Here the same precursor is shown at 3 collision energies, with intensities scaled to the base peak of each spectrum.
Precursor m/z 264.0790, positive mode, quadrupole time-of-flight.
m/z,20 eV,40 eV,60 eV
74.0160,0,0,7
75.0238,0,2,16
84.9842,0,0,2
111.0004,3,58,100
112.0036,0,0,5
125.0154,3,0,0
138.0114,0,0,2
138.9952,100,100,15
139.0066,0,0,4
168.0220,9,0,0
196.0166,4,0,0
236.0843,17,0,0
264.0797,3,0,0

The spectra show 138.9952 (C7H4ClO+) as the strongest signal at low energy, with 111.0004 (C6H4Cl+) taking its place at high energy.
{"adduct": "[M+H-NH3]+", "fragments": "236.0843 C13H15ClNO+; 138.9952 C7H4ClO+; 111.0004 C6H4Cl+; 75.0238 C6H3+", "formula": "C14H17ClN2O2", "smiles": "NC(=O)CN(C(=O)c1cccc(Cl)c1)C1CCCC1"}
